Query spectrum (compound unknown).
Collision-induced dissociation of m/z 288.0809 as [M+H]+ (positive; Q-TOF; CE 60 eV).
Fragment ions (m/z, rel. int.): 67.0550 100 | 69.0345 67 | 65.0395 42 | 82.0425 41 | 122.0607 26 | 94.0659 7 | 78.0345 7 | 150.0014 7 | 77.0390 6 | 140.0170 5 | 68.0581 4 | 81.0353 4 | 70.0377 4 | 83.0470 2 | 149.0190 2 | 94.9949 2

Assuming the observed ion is [M+H]+, M is 288.0809 - 1.0073 = 287.0736 Da.
Taking C14H13N3O2S from the 39 candidates at 10 ppm (+2.7 ppm error, RDBE 10).
Fragment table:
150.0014 C7H4NOS+, loss of C7H10N2O
122.0607 C7H8NO+, loss of C7H6N2OS
94.0659 C6H8N+, loss of C8H6N2O2S
78.0345 C5H4N+, loss of C9H10N2O2S
Substructures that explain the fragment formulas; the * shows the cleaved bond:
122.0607 *Cc1ncc(C2CC2)o1
The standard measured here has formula C14H13N3O2S and structure C1CC1c1cnc(Cn2cnc3c(C)csc3c2=O)o1.
